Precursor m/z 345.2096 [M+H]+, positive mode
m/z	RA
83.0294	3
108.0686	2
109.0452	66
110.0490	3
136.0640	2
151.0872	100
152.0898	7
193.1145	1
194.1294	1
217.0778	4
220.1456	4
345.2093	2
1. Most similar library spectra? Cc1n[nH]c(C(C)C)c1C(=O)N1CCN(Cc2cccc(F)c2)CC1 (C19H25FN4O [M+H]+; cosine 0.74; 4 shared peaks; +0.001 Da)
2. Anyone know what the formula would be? C19H25FN4O
3. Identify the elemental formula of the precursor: C19H26FN4O+
4. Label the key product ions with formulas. 220.1456 C12H18N3O+, 151.0872 C8H11N2O+, 109.0452 C7H6F+
5. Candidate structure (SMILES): c1c(C(C)C)nn(C)c1C(=O)N1CCN(Cc2ccccc2F)CC1
6. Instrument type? Bruker timsTOF Pro 2
7. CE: 40 eV
8. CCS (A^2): 192.9
